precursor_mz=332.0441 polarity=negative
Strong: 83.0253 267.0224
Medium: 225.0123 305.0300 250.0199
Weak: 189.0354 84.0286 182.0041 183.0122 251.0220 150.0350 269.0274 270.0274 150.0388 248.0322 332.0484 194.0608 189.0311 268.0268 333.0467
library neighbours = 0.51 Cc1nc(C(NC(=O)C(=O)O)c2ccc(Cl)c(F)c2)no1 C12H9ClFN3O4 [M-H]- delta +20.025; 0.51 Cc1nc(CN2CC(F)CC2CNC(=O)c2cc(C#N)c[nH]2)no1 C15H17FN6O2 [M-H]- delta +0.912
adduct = [M-H]-
candidate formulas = C16H13ClFN3S (+3.3 ppm), C13H11ClF3N3O2 (+6.6 ppm), C11H22Cl2NO2PS (+8.4 ppm), C7H12F5NO8 (+9.2 ppm); 87 CHNOPSFCl formulas within 10 ppm
formula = C13H11ClF3N3O2
fragments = 267.0224 C11H7ClFN3O2-, 83.0253 C3H3N2O-
smiles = o1nc(C(NC(=O)C(C)(F)F)c2ccc(Cl)c(F)c2)nc1C
instrument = Bruker timsTOF Pro 2
collision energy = 20 eV
ccs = 173.5
